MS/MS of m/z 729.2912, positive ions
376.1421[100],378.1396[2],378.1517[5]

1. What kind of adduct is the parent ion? [2M+Na]+
2. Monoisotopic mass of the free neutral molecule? 353.1506
3. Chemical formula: C17H24ClN3O3
4. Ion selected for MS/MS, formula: C34H48Cl2N6NaO6+
5. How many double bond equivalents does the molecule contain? 7
6. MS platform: Bruker timsTOF Pro 2
7. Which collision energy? 20 eV
8. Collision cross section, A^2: 273.2
